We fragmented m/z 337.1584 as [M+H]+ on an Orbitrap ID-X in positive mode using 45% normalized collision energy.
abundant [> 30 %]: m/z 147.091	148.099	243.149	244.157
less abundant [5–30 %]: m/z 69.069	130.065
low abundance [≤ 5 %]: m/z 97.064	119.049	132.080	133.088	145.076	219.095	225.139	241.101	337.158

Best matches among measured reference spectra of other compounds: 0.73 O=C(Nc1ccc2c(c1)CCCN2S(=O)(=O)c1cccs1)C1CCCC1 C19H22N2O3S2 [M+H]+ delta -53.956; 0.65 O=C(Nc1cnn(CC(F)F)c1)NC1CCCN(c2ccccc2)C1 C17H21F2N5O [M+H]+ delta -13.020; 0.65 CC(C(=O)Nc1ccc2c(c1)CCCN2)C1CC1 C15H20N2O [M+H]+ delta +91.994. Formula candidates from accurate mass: C25H20O (-0.9 ppm), C17H24N2O3S (+1.1 ppm), C17H22ClFN4 (-1.7 ppm), C18H17FN6 (+3.7 ppm); 25 CHNOPSFCl formulas within 5 ppm. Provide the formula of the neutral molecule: C17H24N2O3S. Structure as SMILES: CCS(=O)(=O)N1CCCc2ccc(NC(=O)C3CCCC3)cc21.
